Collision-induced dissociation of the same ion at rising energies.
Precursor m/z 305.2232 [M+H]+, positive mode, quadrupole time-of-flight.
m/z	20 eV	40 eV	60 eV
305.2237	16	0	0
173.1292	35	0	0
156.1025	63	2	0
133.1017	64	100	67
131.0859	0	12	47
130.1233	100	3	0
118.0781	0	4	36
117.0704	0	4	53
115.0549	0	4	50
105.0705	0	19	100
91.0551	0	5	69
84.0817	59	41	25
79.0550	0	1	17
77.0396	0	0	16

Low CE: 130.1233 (C7H16NO+) most intense. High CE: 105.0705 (C8H9+) most intense.
Which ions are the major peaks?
173.1292 C8H17N2O2+, 156.1025 C8H14NO2+, 133.1017 C10H13+, 131.0859 C10H11+, 130.1233 C7H16NO+, 118.0781 C9H10+, 117.0704 C9H9+, 115.0549 C9H7+
So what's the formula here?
C18H28N2O2
Assigned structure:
CCOC1CCN(C(=O)NC(C)c2cc(C)cc(C)c2)CC1
